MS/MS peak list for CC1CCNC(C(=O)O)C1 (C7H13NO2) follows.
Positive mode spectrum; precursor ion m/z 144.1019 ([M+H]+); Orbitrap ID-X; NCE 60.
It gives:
#mass/charge|Intensity
98.0963|0.385
69.0697|0.037
56.0493|1.000
42.0338|0.055
